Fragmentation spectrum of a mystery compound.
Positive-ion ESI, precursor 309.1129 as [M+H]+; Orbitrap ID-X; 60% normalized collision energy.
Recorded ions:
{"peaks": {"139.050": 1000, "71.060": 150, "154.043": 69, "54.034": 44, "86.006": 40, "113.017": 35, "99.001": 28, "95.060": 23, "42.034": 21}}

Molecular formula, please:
C12H16N6O2S
Connectivity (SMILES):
COc1nn(C)cc1C(=O)NC1CN(c2nnc(C)s2)C1
